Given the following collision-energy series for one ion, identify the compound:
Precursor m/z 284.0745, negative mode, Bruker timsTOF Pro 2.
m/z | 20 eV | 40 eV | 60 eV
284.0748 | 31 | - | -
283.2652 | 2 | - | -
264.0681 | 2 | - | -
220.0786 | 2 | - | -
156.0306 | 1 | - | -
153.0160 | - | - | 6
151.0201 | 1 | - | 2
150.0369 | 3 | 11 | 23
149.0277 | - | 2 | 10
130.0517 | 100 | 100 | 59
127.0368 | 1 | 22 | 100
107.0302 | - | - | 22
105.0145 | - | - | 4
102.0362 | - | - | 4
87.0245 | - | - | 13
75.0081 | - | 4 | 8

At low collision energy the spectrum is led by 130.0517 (C5H8NO3-); at high energy, 127.0368 (C7H5F2-) takes over.
adduct	[M-H]-
fragments	130.0517 C5H8NO3-; 127.0368 C7H5F2-; 107.0302 C7H4F-; 87.0245 C7H3-
formula	C13H13F2NO4
smiles	O=C(Cc1c(F)cccc1F)NC1CCOC1C(=O)O
